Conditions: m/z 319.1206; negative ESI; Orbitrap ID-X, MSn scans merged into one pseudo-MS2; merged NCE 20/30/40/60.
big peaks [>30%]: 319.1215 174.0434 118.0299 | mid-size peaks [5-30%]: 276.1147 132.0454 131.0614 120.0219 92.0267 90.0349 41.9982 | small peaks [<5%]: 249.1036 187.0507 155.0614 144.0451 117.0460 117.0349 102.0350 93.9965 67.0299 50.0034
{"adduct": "[M-H]-", "neutral_mass": "320.1273", "precursor_ion": "C18H15N4O2-", "fragments": "174.0434 C9H6N2O2-; 132.0454 C8H6NO-; 131.0614 C8H7N2-; 118.0299 C7H4NO-; 41.9982 CNO-", "diagnostic_ions": "41.9982 = cyanate", "formula": "C18H16N4O2", "rdbe": "13", "groups": "amide, benzene ring, imidazole", "smiles": "Cn1c(CNC(=O)Cc2noc3ccccc23)nc2ccccc21"}
